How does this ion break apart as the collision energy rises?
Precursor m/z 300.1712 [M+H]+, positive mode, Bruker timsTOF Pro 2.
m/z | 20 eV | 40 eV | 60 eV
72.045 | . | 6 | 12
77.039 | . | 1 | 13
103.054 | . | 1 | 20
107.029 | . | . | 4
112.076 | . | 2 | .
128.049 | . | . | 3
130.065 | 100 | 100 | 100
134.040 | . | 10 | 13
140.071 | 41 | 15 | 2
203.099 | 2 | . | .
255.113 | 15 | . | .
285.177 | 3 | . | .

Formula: C17H21N3O2
Smiles: CN(C)C(=O)C1CC1C(=O)N(C)Cc1cccc2[nH]ccc12
